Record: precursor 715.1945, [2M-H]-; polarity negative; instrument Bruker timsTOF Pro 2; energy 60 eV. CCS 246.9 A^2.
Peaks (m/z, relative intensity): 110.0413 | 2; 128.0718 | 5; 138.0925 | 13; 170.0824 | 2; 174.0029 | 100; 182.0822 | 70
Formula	C15H19FN2O5S
Smiles	O=C(CCNS(=O)(=O)c1ccc(F)cc1)NC(CC1CC1)C(=O)O
